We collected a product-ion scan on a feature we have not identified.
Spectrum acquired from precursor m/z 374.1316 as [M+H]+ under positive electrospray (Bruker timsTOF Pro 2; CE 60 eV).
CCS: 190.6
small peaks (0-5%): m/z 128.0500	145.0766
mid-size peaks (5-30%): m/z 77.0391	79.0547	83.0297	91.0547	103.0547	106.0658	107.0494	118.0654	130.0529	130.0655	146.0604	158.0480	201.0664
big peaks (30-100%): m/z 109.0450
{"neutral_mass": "373.1238", "precursor_ion": "C19H18F2N3O3+", "fragments": "201.0664 C11H9N2O2+; 109.0450 C7H6F+; 79.0547 C6H7+", "diagnostic_ions": "91.0547 = benzyl/tropylium; 77.0391 = phenyl", "formula": "C19H17F2N3O3", "rdbe": "12", "groups": "amide; benzene ring; pyrazole", "smiles": "Cc1ccc(-n2[nH]c(C(=O)NCc3ccccc3OC(F)F)cc2=O)cc1", "name": "N-{[2-(difluoromethoxy)phenyl]methyl}-1-(4-methylphenyl)-5-oxo-2,5-dihydro-1H-pyrazole-3-carboxamide"}
